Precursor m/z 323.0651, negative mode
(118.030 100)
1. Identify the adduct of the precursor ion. [M-H]-
2. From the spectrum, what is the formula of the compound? C15H11F3N2O3
3. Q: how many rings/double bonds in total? 10
4. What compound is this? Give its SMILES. N#Cc1cccc(OCc2ccoc2C(=O)NCC(F)(F)F)c1
5. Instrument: Bruker timsTOF Pro 2
6. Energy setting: 20 eV
7. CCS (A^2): 179.7
